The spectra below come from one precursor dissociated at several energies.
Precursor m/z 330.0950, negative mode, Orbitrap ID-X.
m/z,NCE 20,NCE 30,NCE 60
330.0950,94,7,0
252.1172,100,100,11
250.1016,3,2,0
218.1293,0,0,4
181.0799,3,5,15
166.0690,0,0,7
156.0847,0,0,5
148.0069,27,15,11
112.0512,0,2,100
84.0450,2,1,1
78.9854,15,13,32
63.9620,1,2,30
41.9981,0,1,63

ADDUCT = [M-H]-
FRAGMENTS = 252.1172 C12H18N3OS-, 181.0799 C9H13N2S-, 148.0069 C4H6NO3S-, 78.9854 CH3O2S-, 63.9620 O2S-, 41.9981 CNO-
FORMULA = C13H21N3O3S2
SMILES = C1Cc2nc(NC(=O)CN(C)S(C)(=O)=O)sc2CC1CC
